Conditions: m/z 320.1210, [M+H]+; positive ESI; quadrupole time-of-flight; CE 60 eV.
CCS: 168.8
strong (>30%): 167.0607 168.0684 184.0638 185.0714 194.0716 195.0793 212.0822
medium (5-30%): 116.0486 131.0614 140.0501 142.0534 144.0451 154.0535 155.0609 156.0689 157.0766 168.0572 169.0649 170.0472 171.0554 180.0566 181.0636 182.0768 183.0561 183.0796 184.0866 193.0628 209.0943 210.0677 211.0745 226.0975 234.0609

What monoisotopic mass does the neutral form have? 319.1132
Formula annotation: C16H15F2N3O2
double_bond_equivalents: 10
Report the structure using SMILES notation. CC1CN(c2c(C#N)cnc3ccc(OC(F)F)cc23)CCO1
